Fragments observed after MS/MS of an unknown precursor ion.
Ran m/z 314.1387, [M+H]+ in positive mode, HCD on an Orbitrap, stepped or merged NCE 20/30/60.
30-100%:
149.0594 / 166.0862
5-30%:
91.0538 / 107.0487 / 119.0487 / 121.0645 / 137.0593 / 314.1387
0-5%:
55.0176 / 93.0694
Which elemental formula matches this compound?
C18H19NO4
Structure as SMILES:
O=C(NCCc1ccc2c(c1)OCO2)c1ccccc1CCO
